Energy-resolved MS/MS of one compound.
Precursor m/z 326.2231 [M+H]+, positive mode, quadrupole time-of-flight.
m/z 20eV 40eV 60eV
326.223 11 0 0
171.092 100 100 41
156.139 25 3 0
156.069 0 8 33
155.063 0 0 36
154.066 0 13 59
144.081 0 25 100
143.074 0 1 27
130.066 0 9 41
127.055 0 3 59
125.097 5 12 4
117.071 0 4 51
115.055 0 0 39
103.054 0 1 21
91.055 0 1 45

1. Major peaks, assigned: 171.092 C11H11N2+, 156.139 C9H18NO+, 156.069 C10H8N2+, 155.063 C10H7N2+, 154.066 C11H8N+, 125.097 C8H13O+, 91.055 C7H7+
2. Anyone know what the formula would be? C20H27N3O
3. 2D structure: c1(-c2cccc(C)c2)[nH]ncc1CN(C)C1C2CCOC2C1(C)C
